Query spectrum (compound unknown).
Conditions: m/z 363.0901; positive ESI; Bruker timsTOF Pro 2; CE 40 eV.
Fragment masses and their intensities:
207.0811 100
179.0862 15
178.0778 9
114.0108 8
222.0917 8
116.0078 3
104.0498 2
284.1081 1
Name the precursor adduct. [M+H]+. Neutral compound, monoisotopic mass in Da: 362.0822. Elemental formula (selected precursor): C21H16ClN2O2+. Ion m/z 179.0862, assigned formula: C14H11+. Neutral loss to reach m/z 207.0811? C6H5ClN2O. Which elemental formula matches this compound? C21H15ClN2O2. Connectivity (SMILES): O=C(NC(c1ccccc1)c1cc2ccccc2o1)c1ccncc1Cl.
